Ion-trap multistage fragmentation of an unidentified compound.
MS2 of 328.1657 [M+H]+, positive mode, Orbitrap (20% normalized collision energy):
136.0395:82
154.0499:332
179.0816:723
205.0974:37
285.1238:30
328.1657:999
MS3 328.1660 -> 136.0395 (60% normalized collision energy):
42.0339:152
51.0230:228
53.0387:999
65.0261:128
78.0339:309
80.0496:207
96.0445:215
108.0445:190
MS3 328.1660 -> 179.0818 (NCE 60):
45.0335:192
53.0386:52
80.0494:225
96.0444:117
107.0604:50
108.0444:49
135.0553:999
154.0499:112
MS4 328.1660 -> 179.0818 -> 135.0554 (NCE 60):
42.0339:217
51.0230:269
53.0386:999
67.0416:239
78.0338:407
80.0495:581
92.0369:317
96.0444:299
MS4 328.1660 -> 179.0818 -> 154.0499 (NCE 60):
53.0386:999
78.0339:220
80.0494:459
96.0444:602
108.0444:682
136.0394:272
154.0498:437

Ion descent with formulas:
C18H22N3O3+ -(C11H16N2O)-> C7H6NO2+
C18H22N3O3+ -(C9H11NO)-> C9H11N2O2+ -(C2H4O)-> C7H7N2O+
Neutral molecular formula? C18H21N3O3. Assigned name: 3-[4-(2-methoxyphenyl)piperazine-1-carbonyl]-1-methyl-1,2-dihydropyridin-2-one. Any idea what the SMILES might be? COc1ccccc1N1CCN(C(=O)c2cccn(C)c2=O)CC1.
